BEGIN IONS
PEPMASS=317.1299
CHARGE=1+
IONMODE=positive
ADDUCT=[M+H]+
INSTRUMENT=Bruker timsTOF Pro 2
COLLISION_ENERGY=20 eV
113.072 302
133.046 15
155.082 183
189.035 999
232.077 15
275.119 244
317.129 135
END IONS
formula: C17H17FN2O3
precursor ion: C17H18FN2O3+
neutral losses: C2H2O (ketene) to 275.119
smiles: c1cc(C(=O)N2CCN(C(C)=O)CC2)oc1-c1ccc(F)cc1
name: 1-{4-[5-(4-fluorophenyl)furan-2-carbonyl]piperazin-1-yl}ethan-1-one
